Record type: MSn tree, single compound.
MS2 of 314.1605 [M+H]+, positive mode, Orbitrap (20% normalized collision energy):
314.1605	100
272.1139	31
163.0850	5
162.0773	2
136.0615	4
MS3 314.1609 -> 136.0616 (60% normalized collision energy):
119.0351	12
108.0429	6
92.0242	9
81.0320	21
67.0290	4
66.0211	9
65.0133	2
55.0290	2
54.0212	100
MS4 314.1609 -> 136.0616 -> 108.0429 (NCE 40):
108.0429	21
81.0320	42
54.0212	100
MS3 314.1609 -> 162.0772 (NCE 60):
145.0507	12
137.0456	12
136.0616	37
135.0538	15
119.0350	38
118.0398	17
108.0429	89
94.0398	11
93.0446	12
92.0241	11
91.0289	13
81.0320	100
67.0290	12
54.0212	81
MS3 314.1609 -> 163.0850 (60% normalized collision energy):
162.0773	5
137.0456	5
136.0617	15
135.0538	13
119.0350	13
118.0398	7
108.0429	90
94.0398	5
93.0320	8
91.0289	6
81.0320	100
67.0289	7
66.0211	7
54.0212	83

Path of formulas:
C16H20N5O2+ -(C11H14O2)-> C5H6N5+ -(CH2N)-> C4H4N4+
C16H20N5O2+ -(C9H12O2)-> C7H8N5+
C16H20N5O2+ -(C9H11O2)-> C7H9N5+
formula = C16H19N5O2
smiles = CC(C)Oc1ccc(OCCn2cnc3c(N)ncnc32)cc1
name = 9-{2-[4-(propan-2-yloxy)phenoxy]ethyl}-9H-purin-6-amine
